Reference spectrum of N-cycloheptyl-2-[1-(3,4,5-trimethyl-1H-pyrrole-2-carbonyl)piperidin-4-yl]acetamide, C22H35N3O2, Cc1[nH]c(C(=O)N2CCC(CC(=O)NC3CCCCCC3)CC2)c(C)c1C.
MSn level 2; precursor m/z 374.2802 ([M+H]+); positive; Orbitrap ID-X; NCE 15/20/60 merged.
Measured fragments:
55.054 / 0.03 | 82.065 / 0.17 | 83.049 / 0.02 | 114.127 / 0.03 | 126.091 / 0.68 | 136.075 / 0.13
221.201 / 0.08 | 222.185 / 0.02 | 239.212 / 1.00 | 374.280 / 0.09
